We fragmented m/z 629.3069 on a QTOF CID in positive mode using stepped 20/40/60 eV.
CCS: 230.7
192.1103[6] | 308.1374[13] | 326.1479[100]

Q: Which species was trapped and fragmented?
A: [2M+Na]+
Q: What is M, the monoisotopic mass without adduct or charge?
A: 303.1583
Q: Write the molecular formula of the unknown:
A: C16H21N3O3
Q: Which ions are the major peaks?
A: 326.1479 C16H21N3NaO3+, 308.1374 C16H19N3NaO2+, 192.1103 C8H15N3NaO+
Q: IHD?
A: 8
Q: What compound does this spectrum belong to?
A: 1-{1-[2-(2-hydroxyphenyl)acetyl]piperidin-4-yl}imidazolidin-2-one
Q: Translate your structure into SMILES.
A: C1CN(C(=O)Cc2ccccc2O)CCC1N1CCNC1=O
